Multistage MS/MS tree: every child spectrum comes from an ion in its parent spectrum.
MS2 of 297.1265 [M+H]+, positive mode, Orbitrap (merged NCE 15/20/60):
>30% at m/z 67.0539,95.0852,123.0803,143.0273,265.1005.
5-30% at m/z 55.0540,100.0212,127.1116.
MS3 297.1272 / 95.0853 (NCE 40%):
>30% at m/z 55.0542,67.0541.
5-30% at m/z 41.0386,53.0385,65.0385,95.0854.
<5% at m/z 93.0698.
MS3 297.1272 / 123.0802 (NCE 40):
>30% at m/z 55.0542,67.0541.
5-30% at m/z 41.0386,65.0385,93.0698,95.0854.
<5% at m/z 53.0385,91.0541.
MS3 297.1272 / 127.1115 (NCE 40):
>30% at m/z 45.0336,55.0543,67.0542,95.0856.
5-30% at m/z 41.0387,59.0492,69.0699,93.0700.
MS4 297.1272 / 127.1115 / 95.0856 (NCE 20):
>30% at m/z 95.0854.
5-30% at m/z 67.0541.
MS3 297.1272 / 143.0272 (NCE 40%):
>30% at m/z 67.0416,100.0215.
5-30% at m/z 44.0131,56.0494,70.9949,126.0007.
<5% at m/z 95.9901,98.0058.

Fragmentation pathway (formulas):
C14H21N2O3S+, minus C7H10N2O3S gives C7H11+
C14H21N2O3S+, minus C6H10N2O2S gives C8H11O+
C14H21N2O3S+, minus C6H6N2O2S gives C8H15O+, minus CH4O gives C7H11+
C14H21N2O3S+, minus C9H14O2 gives C5H7N2OS+
Elemental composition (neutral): C14H20N2O3S
Enter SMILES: COC1(C(=O)Nc2csc(C(N)=O)c2)CCCCCC1
